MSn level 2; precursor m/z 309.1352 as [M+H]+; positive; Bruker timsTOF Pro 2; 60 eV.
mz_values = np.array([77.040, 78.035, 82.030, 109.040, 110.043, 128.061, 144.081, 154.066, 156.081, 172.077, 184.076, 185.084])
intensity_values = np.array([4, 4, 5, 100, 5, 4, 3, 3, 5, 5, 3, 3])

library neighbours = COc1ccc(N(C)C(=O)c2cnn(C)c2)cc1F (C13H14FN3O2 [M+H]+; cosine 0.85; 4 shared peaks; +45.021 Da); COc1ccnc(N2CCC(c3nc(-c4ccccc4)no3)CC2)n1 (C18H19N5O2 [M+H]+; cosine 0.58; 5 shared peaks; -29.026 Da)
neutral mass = 308.1273
formula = C17H16N4O2
fragments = 172.077 C11H10NO+; 156.081 C11H10N+; 109.040 C5H5N2O+
diagnostic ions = 77.040 = phenyl
groups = amide; benzene ring; pyridine; pyrazole
smiles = c1ccccc1Oc1cc(CNC(=O)c2cnn(C)c2)ccn1
